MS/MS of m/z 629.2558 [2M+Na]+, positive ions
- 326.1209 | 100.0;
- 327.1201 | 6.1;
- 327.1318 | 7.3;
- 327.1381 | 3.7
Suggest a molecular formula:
C14H17N5O3
Instrument:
Bruker timsTOF Pro 2
CE:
40 eV
Collision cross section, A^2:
249.5
